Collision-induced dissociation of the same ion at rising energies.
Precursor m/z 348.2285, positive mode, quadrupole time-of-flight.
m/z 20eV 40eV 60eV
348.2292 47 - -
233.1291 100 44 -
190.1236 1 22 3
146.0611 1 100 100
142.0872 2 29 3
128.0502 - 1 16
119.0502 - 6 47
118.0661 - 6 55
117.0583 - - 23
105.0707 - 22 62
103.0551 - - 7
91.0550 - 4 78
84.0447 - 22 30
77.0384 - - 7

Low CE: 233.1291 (C13H17N2O2+) most intense. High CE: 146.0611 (C9H8NO+) most intense.
adduct	[M+H]+
formula	C19H29N3O3
name	2,6-dimethyl-N-({2-[(morpholin-4-yl)methyl]phenyl}methyl)morpholine-4-carboxamide
smiles	CC1CN(C(=O)NCc2ccccc2CN2CCOCC2)CC(C)O1
